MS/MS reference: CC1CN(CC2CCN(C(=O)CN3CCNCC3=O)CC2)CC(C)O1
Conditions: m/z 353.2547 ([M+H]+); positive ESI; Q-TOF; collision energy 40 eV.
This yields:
<mz>85.0764 98.0968 113.0716 141.0663</mz>
<intensity>1.000 0.445 0.372 0.513</intensity>
CCS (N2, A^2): 181.0
